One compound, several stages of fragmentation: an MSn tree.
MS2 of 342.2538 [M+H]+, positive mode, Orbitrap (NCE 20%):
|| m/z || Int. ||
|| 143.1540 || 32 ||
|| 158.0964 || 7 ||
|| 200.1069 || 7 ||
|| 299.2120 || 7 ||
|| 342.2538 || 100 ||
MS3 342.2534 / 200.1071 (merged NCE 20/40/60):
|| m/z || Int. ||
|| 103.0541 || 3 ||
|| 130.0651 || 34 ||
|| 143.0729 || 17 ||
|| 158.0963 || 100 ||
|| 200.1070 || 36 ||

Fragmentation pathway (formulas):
C21H32N3O+, minus C8H18N2 gives C13H14NO+
FORMULA	C21H31N3O
NAME	3-(1-ETHYL-1H-INDOL-6-YL)-1-[4-(2-METHYLPROPYL)PIPERAZIN-1-YL]PROPAN-1-ONE
SMILES	CCn1ccc2ccc(CCC(=O)N3CCN(CC(C)C)CC3)cc21
